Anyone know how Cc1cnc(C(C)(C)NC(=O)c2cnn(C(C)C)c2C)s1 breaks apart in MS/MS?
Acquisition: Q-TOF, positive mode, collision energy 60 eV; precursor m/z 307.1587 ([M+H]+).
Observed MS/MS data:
<mz_values>73.0112 82.0294 100.0221 109.0404 112.0221 140.0537</mz_values>
<intensity_values>10 4 8 100 3 32</intensity_values>
